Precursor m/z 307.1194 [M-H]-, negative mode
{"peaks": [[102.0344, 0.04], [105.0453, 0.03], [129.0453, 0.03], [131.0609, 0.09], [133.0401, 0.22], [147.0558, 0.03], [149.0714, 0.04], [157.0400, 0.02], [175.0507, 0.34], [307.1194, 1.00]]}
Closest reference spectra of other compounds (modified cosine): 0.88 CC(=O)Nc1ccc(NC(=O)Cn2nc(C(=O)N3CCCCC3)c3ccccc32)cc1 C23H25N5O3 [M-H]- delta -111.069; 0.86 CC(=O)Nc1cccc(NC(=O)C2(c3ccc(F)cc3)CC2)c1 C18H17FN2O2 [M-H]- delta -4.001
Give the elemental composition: C17H16N4O2
Groups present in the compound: amide; benzene ring; imidazole
Predicted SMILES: CC(=O)Nc1ccc(NC(=O)c2cccc3ncn(C)c23)cc1
MS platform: Orbitrap ID-X
CE: stepped or merged NCE 20/45/60
